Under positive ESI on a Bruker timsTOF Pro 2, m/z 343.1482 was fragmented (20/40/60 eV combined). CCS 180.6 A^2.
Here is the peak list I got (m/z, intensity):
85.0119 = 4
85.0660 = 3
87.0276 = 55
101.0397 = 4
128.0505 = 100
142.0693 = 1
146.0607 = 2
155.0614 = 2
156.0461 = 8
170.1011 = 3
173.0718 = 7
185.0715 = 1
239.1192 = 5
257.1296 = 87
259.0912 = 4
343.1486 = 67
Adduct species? [M+H]+
If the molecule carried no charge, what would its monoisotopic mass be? 342.1402
Q: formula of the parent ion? C19H23N2O2S+
Top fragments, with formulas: 257.1296 C15H17N2O2+; 128.0505 C9H6N+; 87.0276 C4H7S+
Propose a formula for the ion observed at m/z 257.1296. C15H17N2O2+
Neutral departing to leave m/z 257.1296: C4H6S
What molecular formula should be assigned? C19H22N2O2S
Determine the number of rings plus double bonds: 10
Detected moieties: amide, thioether, benzene ring, pyridine
Structure, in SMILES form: O=C(c1ccc2ccccc2n1)N(CC1CCCO1)C1CCSC1
Can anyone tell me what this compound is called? N-[(oxolan-2-yl)methyl]-N-(thiolan-3-yl)quinoline-2-carboxamide
